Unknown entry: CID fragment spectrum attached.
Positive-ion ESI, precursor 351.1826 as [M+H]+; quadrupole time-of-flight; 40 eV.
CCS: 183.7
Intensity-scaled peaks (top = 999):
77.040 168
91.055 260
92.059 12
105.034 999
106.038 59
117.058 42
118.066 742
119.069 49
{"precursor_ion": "C20H23N4O2+", "fragments": "118.066 C8H8N+, 117.058 C8H7N+, 91.055 C7H7+, 77.040 C6H5+", "formula": "C20H22N4O2", "rdbe": "12", "smiles": "N1(Cc2ccccc2NCc2noc(-c3ccccc3)n2)CCOCC1"}
